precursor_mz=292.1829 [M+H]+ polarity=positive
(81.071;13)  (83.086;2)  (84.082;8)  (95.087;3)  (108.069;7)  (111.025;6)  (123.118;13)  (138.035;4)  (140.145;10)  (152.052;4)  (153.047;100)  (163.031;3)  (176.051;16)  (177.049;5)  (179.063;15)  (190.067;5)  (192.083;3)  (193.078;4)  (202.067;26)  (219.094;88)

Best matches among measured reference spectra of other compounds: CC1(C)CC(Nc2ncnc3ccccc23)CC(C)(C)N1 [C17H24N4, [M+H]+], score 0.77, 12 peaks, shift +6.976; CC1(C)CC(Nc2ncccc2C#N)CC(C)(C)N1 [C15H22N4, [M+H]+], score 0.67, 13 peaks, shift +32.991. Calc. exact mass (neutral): 291.1747. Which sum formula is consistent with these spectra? C16H22FN3O. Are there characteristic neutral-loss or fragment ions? 84.082 = tetrahydropyridinium (piperidine type). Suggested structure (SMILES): N1C(C)(C)CC(Nc2nc3cc(F)ccc3o2)CC1(C)C. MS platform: Bruker timsTOF Pro 2. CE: 40 eV. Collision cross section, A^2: 166.4.
